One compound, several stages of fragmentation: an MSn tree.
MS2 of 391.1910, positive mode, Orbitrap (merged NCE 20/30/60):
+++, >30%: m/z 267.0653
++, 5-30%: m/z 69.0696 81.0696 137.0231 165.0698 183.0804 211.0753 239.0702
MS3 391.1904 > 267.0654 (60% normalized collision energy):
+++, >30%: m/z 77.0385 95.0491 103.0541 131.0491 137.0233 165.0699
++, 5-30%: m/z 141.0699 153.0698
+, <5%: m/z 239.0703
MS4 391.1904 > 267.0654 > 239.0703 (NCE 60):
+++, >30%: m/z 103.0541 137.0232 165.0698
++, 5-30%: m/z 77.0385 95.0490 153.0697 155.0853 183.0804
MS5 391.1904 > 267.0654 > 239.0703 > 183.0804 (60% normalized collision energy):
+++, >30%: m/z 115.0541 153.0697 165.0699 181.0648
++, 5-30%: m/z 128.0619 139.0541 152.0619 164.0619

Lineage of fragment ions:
C25H27O4+ -(C9H16)-> C16H11O4+ -(CO)-> C15H11O3+ -(C2O2)-> C13H11O+
1. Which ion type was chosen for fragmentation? [M+H]+
2. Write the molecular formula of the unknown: C25H26O4
3. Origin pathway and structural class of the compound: Shikimates and Phenylpropanoids > Isoflavonoids
4. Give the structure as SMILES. CC(C)=CCCC(C)=CCc1cc(-c2coc3cc(O)ccc3c2=O)ccc1O
5. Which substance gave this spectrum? Corylifol A
6. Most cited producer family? Fabaceae
